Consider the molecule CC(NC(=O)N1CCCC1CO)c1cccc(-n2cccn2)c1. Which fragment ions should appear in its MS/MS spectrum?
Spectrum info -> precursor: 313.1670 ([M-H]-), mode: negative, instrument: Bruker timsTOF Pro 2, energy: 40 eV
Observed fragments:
high: m/z 143.062
mid: m/z 197.058, 212.082
low: m/z 67.031
CCS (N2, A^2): 178.7
